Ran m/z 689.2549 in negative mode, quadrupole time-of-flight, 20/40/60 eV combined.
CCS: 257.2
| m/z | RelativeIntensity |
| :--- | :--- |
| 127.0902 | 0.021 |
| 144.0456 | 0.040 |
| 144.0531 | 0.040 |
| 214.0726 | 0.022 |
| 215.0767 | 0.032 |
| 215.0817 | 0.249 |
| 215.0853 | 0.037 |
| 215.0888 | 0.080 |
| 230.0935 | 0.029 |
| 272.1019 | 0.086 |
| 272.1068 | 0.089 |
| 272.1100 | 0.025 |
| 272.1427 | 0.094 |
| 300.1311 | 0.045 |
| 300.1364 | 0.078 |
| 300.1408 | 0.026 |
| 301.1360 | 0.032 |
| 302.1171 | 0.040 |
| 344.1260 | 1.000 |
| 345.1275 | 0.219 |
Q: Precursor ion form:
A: [2M-H]-
Q: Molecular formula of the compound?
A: C17H19N3O5
Q: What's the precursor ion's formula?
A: C34H37N6O10-
Q: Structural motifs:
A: carboxylic acid, amide, benzene ring
Q: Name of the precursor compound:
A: 2-[N-(2-acetamidoethyl)-1-[4-(1,3-oxazol-5-yl)phenyl]formamido]propanoic acid
Q: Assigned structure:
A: CC(=O)NCCN(C(=O)c1ccc(-c2cnco2)cc1)C(C)C(=O)O
